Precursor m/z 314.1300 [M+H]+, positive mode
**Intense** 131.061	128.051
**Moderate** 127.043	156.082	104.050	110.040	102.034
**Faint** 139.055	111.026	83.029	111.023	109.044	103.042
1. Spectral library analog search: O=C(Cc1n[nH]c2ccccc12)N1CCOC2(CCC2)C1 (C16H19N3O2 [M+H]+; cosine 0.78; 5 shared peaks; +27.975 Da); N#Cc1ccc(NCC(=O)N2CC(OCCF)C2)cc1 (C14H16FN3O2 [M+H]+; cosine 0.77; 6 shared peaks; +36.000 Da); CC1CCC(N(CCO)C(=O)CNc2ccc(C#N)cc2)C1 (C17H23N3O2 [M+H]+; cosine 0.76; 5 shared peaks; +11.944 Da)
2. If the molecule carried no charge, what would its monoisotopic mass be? 313.1227
3. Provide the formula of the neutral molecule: C17H16FN3O2
4. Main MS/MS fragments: 131.061 C8H7N2+; 128.051 C6H7FNO+; 127.043 C6H6FNO+
5. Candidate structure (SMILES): CCOc1cc(F)ccc1NC(=O)CNc1ccc(C#N)cc1
6. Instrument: Bruker timsTOF Pro 2
7. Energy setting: 40 eV
8. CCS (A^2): 179.1
